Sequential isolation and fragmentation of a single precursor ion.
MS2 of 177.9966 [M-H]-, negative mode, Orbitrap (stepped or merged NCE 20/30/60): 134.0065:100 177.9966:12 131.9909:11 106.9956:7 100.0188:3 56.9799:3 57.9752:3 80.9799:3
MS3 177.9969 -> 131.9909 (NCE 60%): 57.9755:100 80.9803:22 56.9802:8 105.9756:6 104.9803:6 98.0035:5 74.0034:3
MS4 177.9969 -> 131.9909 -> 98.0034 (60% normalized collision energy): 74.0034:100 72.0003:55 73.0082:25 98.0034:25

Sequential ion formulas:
C8H4NO2S- -(CH2O2)-> C7H2NS- -(H2S)-> C7N-
Question: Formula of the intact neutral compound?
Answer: C8H5NO2S
Question: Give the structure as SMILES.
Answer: n1cc2ccc(C(=O)O)cc2s1
